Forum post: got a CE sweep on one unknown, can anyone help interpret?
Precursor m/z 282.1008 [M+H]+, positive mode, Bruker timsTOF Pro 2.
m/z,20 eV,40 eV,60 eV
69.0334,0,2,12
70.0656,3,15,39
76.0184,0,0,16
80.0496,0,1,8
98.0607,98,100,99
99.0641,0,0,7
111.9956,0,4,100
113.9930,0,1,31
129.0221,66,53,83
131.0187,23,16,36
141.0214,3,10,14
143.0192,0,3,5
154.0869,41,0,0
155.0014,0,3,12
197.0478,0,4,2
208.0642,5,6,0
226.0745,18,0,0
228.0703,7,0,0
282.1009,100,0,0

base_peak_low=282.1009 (C13H17ClN3O2+); base_peak_high=111.9956 (C5H3ClN+)
{"fragments": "226.0745 C10H13ClN3O+, 155.0014 C6H4ClN2O+, 154.0869 C8H12NO2+, 141.0214 C6H6ClN2+, 129.0221 C5H6ClN2+, 111.9956 C5H3ClN+, 98.0607 C5H8NO+, 76.0184 C5H2N+", "formula": "C13H16ClN3O2", "smiles": "CCC(=O)N1CCC(C(=O)Nc2cc(Cl)ccn2)C1"}
